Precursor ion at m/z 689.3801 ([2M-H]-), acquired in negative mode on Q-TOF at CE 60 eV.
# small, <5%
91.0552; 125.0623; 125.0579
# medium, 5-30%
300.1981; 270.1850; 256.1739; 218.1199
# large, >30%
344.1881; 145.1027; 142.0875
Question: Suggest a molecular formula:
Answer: C20H27NO4
Question: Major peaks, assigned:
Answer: 344.1881 C20H26NO4-; 300.1981 C19H26NO2-; 256.1739 C17H22NO-; 145.1027 C11H13-; 142.0875 C7H12NO2-
Question: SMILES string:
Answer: CC1CC(C(=O)N2CCC(Cc3ccccc3C(=O)O)CC2)CCO1
